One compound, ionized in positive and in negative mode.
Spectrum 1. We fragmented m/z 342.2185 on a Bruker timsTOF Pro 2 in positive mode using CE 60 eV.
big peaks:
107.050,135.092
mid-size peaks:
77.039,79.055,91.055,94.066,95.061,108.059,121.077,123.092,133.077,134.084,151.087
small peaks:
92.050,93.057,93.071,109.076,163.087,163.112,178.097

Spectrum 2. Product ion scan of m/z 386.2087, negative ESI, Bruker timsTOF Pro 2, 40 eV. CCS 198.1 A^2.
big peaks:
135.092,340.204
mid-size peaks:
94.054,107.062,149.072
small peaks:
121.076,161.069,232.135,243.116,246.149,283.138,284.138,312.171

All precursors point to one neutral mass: 341.2112 from 342.2185 as [M+H]+, 341.2105 from 386.2087 as [M+HCOO]-.
1. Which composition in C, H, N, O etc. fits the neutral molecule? C20H27N3O2
2. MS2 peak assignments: from the [M+HCOO]- precursor, 340.204 C20H26N3O2-, 149.072 C8H9N2O-, 135.092 C8H11N2-, 107.062 C6H7N2-, 94.054 C5H6N2-
3. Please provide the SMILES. Cc1ncc2n1CC(C(=O)NCc1cccc(OCC(C)C)c1)CC2
